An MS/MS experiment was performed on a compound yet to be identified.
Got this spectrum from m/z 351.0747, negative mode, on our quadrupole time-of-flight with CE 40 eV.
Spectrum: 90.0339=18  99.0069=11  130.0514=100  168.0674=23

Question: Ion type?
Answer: [M-H]-
Question: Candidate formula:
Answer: C16H17ClN2O5
Question: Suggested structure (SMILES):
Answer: C1(=O)CC(C(=O)N2CCOC(C(=O)O)C2)CN1c1ccccc1Cl
